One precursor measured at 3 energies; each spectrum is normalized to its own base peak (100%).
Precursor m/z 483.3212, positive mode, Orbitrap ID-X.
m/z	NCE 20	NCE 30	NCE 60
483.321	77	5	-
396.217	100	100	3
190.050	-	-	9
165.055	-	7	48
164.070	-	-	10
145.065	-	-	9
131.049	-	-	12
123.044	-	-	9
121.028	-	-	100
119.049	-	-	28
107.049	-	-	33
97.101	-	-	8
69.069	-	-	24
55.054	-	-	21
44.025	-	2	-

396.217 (C24H30NO4+) is most intense at low collision energy but is overtaken by 121.028 (C7H5O2+) at high collision energy.
adduct	[M]+
formula	C29H43N2O4+
class	Benzenoids > Benzene and substituted derivatives > Anilides
smiles	c1(OCCCCCCCC)ccccc1C(=O)Nc1ccc(C(=O)OCC[N+](C)(CC)CC)cc1
name	Otilonium
